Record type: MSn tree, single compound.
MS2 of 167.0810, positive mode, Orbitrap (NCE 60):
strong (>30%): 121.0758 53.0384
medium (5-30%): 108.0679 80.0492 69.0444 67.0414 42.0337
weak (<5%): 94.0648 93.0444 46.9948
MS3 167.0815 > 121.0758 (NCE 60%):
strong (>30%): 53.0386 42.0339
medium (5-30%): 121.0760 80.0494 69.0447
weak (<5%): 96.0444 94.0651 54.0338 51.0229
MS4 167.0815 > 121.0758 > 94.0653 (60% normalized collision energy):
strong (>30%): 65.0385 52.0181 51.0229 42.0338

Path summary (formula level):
C8H11N2O2+ -(CH2O2)-> C7H9N2+ -(CHN)-> C6H8N+
1. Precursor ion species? [M+H]+
2. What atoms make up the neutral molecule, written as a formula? C8H10N2O2
3. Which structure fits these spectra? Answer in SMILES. C(Cc1ccnc(C)n1)C(=O)O
4. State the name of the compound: 3-(2-methylpyrimidin-4-yl)propanoic acid
